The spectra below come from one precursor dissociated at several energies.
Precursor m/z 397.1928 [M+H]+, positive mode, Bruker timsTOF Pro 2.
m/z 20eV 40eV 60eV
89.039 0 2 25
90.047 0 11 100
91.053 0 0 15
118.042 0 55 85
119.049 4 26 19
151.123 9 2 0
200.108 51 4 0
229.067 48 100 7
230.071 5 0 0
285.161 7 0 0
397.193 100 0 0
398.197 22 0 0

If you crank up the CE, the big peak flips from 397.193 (C23H26FN2O3+) to 90.047 (C7H6+).
Fragments	229.067 C14H10FO2+; 119.049 C8H7O+; 118.042 C8H6O+; 90.047 C7H6+; 89.039 C7H5+
Formula	C23H25FN2O3
Smiles	O=C(c1cccc(COc2cccc(F)c2)c1)N1CCC(N2CCCC2=O)CC1
